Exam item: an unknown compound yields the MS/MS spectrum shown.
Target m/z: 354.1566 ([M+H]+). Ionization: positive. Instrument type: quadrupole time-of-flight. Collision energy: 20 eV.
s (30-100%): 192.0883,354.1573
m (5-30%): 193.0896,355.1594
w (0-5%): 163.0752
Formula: C18H19N5O3. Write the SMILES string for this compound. CN(C(=O)c1cnc2c(c1)nnn2C)C(C)(C)c1ccc2c(c1)OCO2.
